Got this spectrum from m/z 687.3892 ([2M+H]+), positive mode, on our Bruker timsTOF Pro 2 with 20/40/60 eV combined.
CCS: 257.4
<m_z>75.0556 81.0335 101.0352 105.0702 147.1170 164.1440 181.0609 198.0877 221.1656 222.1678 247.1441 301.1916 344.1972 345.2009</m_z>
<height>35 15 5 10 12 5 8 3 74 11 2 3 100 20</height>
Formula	C19H25N3O3
Fragments	344.1972 C19H26N3O3+; 221.1656 C13H21N2O+; 147.1170 C11H15+; 81.0335 C5H5O+; 75.0556 C2H7N2O+
Smiles	Cc1ccccc1CC(C)(C)NC(=O)CNC(=O)NCc1ccco1
